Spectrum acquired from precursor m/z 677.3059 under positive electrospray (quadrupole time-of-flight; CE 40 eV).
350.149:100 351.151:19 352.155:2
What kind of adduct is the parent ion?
[2M+Na]+
MONOISOTOPIC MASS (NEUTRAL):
327.1583
Formula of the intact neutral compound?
C18H21N3O3
Report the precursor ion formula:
C36H42N6NaO6+
What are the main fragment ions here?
350.149 C18H21N3NaO3+
